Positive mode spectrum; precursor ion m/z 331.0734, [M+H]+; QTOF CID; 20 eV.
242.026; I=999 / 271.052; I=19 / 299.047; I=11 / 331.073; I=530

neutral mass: 330.0650
formula: C14H13F3N2O2S
smiles: COCC(=O)NCc1csc(-c2ccc(C(F)(F)F)cc2)n1
